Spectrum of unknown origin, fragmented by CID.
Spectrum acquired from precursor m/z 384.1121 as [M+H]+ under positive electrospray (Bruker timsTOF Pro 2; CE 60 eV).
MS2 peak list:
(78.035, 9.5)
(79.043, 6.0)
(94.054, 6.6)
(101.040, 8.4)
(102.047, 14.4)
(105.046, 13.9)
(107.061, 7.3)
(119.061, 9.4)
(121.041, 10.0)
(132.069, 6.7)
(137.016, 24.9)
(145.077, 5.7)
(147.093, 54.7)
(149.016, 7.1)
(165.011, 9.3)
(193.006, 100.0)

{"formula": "C20H18ClN3O3", "smiles": "Cc1c(C(=O)NC2CCCN(c3cccnc3)C2=O)oc2ccc(Cl)cc12"}
